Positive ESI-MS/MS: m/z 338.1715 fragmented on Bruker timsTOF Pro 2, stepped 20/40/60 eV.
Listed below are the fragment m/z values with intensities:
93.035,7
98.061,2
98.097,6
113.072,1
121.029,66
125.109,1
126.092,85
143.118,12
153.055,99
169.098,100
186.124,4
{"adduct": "[M+H]+", "precursor_ion": "C16H24N3O5+", "fragments": "186.124 C8H16N3O2+, 169.098 C8H13N2O2+, 153.055 C8H9O3+, 143.118 C7H15N2O+, 126.092 C7H12NO+, 121.029 C7H5O2+, 98.097 C6H12N+, 93.035 C6H5O+", "formula": "C16H23N3O5", "rdbe": "7", "groups": "ester, lactam, methoxy, urea, furan", "smiles": "COC(=O)c1cc(CNC(=O)NC(C)CN2CCCC2=O)oc1C", "name": "methyl 2-methyl-5-[({[1-(2-oxopyrrolidin-1-yl)propan-2-yl]carbamoyl}amino)methyl]furan-3-carboxylate"}
